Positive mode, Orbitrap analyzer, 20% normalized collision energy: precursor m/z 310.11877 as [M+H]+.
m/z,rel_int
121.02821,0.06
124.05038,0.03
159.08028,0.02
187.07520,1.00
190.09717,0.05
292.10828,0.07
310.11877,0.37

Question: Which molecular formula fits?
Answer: C17H15N3O3
Question: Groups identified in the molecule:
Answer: amide, ketone, benzene ring, pyrrolidine
Question: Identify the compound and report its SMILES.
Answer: O=C1CC2(CCN(C(=O)c3cnccn3)C2)Oc2ccccc21
